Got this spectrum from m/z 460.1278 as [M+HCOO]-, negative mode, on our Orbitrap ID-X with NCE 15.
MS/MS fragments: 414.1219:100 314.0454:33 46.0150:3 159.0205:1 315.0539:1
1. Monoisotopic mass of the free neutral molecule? 415.1299
2. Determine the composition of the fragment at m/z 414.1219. C21H21ClN3O4-
3. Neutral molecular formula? C21H22ClN3O4
4. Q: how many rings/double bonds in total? 12
5. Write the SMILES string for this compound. CC(Oc1ccccc1Cl)C(=O)Nc1ccc2onc(CN3CCOCC3)c2c1
